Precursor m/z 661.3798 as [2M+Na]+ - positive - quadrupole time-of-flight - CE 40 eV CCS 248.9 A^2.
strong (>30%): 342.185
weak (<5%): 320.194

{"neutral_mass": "319.1948", "formula": "C19H26FNO2", "precursor_ion": "C38H52F2N2NaO4+"}
